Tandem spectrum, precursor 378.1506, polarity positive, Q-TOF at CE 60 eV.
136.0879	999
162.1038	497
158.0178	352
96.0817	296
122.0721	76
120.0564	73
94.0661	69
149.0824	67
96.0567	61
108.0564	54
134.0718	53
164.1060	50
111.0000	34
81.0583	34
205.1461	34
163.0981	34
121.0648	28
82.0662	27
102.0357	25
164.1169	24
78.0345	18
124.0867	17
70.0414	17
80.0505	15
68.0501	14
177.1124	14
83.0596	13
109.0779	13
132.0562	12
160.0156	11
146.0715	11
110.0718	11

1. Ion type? [M+H]+
2. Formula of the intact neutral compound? C18H21ClFN5O
3. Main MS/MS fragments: 158.0178 C7H6ClFN+, 149.0824 C7H9N4+, 96.0817 C6H10N+
4. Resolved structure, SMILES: O=C(CN1CCCC(c2nncn2C2CC2)C1)Nc1cc(Cl)ccc1F
